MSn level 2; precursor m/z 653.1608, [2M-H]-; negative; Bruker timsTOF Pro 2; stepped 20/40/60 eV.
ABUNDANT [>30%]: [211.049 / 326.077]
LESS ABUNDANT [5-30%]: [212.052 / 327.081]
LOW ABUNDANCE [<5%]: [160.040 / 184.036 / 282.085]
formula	C14H12F3N3O3
groups	carboxylic acid, amide, benzene ring, pyrazole, trifluoromethyl
smiles	CC(NC(=O)c1ccn(-c2cccc(C(F)(F)F)c2)n1)C(=O)O
